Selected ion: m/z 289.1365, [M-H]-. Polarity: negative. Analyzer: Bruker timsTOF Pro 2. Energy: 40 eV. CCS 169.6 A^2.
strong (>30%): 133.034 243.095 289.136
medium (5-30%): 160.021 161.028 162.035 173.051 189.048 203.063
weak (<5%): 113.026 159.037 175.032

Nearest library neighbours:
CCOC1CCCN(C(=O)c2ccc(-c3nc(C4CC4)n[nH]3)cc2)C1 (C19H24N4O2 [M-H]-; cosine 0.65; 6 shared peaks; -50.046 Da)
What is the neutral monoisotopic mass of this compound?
290.1431
Formula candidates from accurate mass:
C18H23ClO (+0.1 ppm), C11H22F4N2S (-0.7 ppm), C16H19FN2O2 (+2.5 ppm), C11H22N4O3S (+8.7 ppm); 19 CHNOPSFCl formulas within 10 ppm
Formula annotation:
C16H19FN2O2
What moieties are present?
amide; methoxy; benzene ring; indole; pyrrolidine; aryl fluoride
Predicted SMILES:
COCC1(C)CCN(C(=O)c2c[nH]c3cccc(F)c23)C1
